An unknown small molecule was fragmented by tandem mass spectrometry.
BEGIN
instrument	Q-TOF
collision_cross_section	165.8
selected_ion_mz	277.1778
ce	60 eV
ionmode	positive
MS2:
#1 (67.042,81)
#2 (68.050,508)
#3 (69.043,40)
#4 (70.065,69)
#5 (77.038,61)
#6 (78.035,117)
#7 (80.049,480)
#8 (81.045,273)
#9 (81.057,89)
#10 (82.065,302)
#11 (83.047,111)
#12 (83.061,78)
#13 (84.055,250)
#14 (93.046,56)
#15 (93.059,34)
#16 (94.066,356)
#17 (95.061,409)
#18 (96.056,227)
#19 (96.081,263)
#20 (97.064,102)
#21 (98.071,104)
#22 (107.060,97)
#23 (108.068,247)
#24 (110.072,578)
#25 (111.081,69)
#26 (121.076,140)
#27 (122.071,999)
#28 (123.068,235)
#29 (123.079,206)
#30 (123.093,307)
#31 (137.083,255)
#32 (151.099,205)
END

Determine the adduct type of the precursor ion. [M+H]+. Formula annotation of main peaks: 123.093 C7H11N2+; 122.071 C6H8N3+; 110.072 C5H8N3+; 95.061 C5H7N2+; 68.050 C4H6N+. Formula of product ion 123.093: C7H11N2+. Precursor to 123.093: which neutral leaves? C6H10N4O. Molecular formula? C13H20N6O. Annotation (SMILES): Cc1nnc2n1CCN(Cc1noc(CC(C)C)n1)C2.
